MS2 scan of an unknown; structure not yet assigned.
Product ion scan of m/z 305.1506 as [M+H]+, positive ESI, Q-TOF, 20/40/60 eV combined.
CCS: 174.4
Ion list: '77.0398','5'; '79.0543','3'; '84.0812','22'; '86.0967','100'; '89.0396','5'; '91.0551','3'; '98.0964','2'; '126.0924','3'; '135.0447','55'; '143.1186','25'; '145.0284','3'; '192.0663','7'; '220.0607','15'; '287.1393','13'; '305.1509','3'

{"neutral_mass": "304.1423", "precursor_ion": "C16H21N2O4+", "neutral_losses": "C5H11N (piperidine) to 220.0607", "formula": "C16H20N2O4", "rdbe": "8", "smiles": "O=C(Cc1cccc(C(=O)O)c1)NCC(=O)N1CCCCC1"}
